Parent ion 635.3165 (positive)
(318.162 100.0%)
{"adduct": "[2M+H]+", "formula": "C17H20FN3O2", "fragments": "318.162 C17H21FN3O2+", "instrument": "Bruker timsTOF Pro 2", "collision_energy": "20 eV", "ccs": "234.9"}
